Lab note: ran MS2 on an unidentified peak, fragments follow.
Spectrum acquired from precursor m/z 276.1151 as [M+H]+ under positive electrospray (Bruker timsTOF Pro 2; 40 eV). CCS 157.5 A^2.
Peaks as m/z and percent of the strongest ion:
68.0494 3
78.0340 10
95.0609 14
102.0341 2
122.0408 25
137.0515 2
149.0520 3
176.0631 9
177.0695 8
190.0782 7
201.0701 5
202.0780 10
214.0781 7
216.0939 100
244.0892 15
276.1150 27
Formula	C14H14FN3O2
Smiles	COC(=O)C1CCc2nnc(-c3ccccc3F)n2C1
